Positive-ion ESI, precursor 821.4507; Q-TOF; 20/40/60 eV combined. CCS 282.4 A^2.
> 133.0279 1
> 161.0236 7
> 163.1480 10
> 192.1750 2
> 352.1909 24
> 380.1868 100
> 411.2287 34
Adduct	[2M+H]+
Formula	C24H30N2O4
Fragments	411.2287 C24H31N2O4+; 380.1868 C23H26NO4+; 352.1909 C22H26NO3+
Smiles	CNC(=O)CN(CC12CC3CC(CC(C)(C3)C1)C2)C(=O)c1cccc2c1OC(=O)C2
